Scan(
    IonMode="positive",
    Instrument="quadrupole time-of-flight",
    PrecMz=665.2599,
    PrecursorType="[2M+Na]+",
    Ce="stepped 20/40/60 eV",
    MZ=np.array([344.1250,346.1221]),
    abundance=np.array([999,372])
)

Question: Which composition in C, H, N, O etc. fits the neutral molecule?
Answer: C15H20ClN5O
